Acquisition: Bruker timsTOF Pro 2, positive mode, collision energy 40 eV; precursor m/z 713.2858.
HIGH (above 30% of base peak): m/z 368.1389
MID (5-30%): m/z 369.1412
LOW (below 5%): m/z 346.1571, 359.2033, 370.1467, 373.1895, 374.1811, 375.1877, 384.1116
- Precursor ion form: [2M+Na]+
- What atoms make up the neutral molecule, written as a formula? C18H20FN3O3
